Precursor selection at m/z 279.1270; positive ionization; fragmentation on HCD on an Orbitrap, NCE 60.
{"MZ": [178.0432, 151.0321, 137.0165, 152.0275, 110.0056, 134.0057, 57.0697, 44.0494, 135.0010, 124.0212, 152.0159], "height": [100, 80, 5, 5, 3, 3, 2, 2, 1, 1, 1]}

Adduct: [M+H]+
Formula: C13H18N4OS
Groups: amide; aniline nitrogen; thiophene; pyrimidine
Smiles: CC(Nc1ncnc2ccsc12)C(=O)NC(C)(C)C
